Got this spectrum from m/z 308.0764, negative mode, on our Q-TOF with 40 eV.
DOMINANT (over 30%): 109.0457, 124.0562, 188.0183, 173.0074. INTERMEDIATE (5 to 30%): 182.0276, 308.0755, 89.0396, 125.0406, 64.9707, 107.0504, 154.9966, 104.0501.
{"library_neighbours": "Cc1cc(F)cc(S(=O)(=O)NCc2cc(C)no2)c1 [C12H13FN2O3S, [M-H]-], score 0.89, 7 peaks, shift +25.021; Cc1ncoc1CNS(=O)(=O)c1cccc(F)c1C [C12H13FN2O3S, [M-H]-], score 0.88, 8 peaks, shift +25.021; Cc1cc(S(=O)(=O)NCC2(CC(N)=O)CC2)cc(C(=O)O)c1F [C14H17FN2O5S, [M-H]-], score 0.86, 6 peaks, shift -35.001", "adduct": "[M-H]-", "formula": "C15H16FNO3S", "fragments": "188.0183 C7H7FNO2S-; 182.0276 C8H8NO2S-; 173.0074 C7H6FO2S-; 109.0457 C7H6F-; 107.0504 C7H7O-; 104.0501 C7H6N-; 89.0396 C7H5-; 64.9707 HO2S-", "smiles": "Cc1c(F)cccc1S(=O)(=O)NCc1cccc(CO)c1"}
